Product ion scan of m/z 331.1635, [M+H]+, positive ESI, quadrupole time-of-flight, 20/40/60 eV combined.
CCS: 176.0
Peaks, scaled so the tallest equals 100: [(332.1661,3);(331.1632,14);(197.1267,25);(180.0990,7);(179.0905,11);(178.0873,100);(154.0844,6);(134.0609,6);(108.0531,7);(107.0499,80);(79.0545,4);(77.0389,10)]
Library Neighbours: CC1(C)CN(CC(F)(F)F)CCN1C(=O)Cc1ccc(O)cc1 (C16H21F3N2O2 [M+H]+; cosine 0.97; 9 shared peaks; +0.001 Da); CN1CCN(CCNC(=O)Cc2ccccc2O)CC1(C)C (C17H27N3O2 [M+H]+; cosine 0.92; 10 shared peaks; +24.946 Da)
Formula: C16H21F3N2O2
Precursor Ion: C16H22F3N2O2+
Fragments: 197.1267 C8H16F3N2+, 178.0873 C10H12NO2+, 77.0389 C6H5+
Diagnostic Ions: 77.0389 = phenyl
Smiles: CC1(C)CN(CC(F)(F)F)CCN1C(=O)Cc1cccc(O)c1
